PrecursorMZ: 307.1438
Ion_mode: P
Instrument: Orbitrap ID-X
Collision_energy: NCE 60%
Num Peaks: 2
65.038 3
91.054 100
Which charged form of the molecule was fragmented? [M+H]+
Which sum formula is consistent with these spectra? C19H18N2O2
What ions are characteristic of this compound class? 91.054 = benzyl/tropylium
Enter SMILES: CCOC(=O)c1cn(Cc2ccccc2)nc1-c1ccccc1
